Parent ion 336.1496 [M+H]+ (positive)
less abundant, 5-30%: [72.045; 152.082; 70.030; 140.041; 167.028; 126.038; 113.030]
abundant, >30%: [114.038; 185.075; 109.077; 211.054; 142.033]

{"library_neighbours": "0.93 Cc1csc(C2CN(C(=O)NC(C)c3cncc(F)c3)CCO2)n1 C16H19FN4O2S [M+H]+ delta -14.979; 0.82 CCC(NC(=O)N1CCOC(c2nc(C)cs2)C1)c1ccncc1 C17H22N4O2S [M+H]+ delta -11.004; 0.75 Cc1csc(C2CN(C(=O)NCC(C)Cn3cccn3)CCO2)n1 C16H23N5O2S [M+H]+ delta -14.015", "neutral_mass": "335.1416", "candidate_formulas": "C15H21N5O2S (+2.2 ppm), C12H19F6N3O (-2.7 ppm), C11H23F2NO8 (+9.4 ppm); 48 CHNOPSFCl formulas within 10 ppm", "formula": "C15H21N5O2S", "precursor_ion": "C15H22N5O2S+", "smiles": "c1sc(C2CN(C(=O)NCCc3ccnn3C)CCO2)nc1C", "instrument": "Bruker timsTOF Pro 2", "collision_energy": "40 eV", "ccs": "167.0"}
